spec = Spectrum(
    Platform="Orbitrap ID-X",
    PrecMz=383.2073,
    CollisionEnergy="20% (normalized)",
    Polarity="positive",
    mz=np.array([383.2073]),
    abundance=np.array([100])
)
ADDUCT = [M+H]+
CANDIDATE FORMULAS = C13H30N6O5S (+0.5 ppm), C19H28F2N4S (-0.7 ppm), C21H26N4O3 (-1.2 ppm), C16H35ClN4S2 (+2.2 ppm), C18H35FO3S2 (-3.0 ppm); 31 CHNOPSFCl formulas within 5 ppm
FORMULA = C21H26N4O3
PRECURSOR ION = C21H27N4O3+
